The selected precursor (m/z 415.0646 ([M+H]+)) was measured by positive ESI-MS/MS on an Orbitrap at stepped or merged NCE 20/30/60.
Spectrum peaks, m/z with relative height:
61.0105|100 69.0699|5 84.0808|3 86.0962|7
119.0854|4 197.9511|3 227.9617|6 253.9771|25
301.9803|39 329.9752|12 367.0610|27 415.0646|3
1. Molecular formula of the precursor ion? C18H21Cl2N2O3S+
2. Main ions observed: 367.0610 C17H17Cl2N2O3+; 329.9752 C13H10Cl2NO3S+; 301.9803 C12H10Cl2NO2S+; 253.9771 C11H6Cl2NO2+; 61.0105 C2H5S+
3. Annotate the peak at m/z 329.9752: C13H10Cl2NO3S+
4. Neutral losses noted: CH4S (methanethiol) to 367.0610, C5H11N (piperidine) to 329.9752
5. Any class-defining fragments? 84.0808 = tetrahydropyridinium (piperidine type)
6. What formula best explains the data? C18H20Cl2N2O3S
7. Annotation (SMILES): CSCCC(C(=O)N1CCCCC1)N1C(=O)c2cc(Cl)c(Cl)cc2C1=O
